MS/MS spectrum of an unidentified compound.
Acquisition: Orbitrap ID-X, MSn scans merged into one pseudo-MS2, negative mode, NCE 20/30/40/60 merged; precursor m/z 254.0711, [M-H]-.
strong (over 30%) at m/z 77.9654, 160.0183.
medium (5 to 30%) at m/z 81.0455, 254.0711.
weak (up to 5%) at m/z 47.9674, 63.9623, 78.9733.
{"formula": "C9H13N5O2S", "smiles": "n1cn(C)cc1S(=O)(=O)NCc1cn[nH]c1C"}
